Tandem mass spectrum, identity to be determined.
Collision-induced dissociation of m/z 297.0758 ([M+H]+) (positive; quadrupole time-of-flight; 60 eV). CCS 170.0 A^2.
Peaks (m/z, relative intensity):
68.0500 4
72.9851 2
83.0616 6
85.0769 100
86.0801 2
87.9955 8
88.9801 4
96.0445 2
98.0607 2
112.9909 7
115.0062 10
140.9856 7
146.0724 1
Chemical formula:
C12H13ClN4O3
Output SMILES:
CC(=O)N1CCC(N)(c2nc(-c3ccc(Cl)o3)no2)C1
Exam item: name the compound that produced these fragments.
1-{3-amino-3-[3-(5-chlorofuran-2-yl)-1,2,4-oxadiazol-5-yl]pyrrolidin-1-yl}ethan-1-one
